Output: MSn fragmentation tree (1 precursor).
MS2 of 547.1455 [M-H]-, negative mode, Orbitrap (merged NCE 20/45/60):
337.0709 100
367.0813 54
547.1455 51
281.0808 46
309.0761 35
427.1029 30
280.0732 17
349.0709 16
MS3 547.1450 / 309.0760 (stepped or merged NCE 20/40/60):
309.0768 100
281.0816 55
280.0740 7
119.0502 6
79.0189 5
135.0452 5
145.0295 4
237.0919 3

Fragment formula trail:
C26H27O13-, minus C8H14O8 gives C18H13O5-
1. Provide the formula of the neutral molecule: C26H28O13
2. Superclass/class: Flavonoid glycosides
3. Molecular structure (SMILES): O=c1cc(-c2ccccc2)oc2c(C3OCC(O)C(O)C3O)c(O)c(C3OC(CO)C(O)C(O)C3O)c(O)c12
4. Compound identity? Chrysin 6-C-glucoside 8-C-arabinoside
5. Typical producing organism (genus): Scutellaria
